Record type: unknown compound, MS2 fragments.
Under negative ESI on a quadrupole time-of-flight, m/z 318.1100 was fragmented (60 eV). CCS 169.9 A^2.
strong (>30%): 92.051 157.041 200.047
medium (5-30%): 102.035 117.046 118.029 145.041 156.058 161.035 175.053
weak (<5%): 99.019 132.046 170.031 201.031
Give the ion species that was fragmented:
[M-H]-
Which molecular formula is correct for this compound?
C15H17N3O5
Give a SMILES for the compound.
c1(=O)[nH]c2ccccc2c(=O)n1CC(=O)NC(C)CC(=O)OC
